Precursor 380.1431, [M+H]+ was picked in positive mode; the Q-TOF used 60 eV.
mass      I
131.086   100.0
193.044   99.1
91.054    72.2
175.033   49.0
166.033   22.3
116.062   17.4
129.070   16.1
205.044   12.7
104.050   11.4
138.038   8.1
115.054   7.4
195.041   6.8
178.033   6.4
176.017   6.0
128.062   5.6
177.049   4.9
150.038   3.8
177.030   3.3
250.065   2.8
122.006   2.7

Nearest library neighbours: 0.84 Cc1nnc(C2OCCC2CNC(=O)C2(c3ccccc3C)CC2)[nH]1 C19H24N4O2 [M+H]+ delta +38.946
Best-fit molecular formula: C21H21N3O2S
Informative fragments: 91.054 = benzyl/tropylium
Give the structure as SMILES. s1c2c(c3c(OCC(=O)NC4CCCc5ccccc54)ncnc13)CCC2
